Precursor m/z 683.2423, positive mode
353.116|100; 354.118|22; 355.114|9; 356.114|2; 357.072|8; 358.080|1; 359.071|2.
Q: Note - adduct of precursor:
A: [2M+Na]+
Q: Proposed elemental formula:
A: C15H18N6OS
Q: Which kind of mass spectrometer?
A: Bruker timsTOF Pro 2
Q: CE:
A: 20/40/60 eV combined
Q: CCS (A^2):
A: 252.6
